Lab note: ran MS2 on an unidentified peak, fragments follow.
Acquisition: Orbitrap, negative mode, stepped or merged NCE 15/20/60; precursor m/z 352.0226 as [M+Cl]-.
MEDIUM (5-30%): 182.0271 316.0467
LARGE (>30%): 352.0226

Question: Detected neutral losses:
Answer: ClH (hydrogen chloride) to 316.0467
Question: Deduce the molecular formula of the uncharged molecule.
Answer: C16H15NO2S2
Question: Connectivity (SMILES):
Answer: CC(O)(CNC(=O)c1ccsc1)c1cc2ccccc2s1
